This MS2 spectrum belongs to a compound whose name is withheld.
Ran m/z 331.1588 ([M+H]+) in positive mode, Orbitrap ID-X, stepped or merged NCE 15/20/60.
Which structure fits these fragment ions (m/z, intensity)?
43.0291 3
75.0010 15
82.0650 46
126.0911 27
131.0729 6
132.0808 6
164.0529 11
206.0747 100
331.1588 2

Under [M+H]+, neutral M equals 331.1588 - 1.0073 = 330.1515 Da.
How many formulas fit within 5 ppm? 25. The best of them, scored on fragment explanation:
C17H22N4OS +0.3 ppm, 100%
C14H23FN4O2S -3.2 ppm, 100%
C14H20F2N4O3 +3.6 ppm, 88%
Parsimony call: C17H22N4OS (+0.3 ppm, RDBE 9) beats C14H23FN4O2S, which covers the fragments equally but needs more heteroatom kinds.
Fragment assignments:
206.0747 C10H12N3S+, loss of C7H11NO
126.0911 C7H12NO+, loss of C10H11N3S
82.0650 C5H8N+, loss of C12H15N3OS
Candidate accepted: Cc1cc(C)cc(-c2nnc(NC(=O)CCC3CCNC3)s2)c1, C17H22N4OS.
